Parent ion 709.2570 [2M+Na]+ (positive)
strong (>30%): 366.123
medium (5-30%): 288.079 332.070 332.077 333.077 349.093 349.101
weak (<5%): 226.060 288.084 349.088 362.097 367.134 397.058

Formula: C18H18FN3O3
Precursor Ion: C36H36F2N6NaO6+
Fragments: 366.123 C18H18FN3NaO3+; 332.070 C18H12FNNaO3+
Smiles: Cc1ccc(-c2ccc(C(=O)NC(C(N)=O)C(N)=O)c(F)c2)cc1C
Instrument: Bruker timsTOF Pro 2
Collision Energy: 40 eV
Ccs: 262.8
